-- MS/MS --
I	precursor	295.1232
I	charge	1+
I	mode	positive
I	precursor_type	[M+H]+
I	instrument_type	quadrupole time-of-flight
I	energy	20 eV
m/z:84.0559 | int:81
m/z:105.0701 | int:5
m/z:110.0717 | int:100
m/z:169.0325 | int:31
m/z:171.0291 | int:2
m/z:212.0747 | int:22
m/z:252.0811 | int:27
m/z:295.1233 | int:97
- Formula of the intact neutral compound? C13H18N4O2S
- 2D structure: CCc1ccc(S(=O)(=O)NC(C)c2nncn2C)cc1
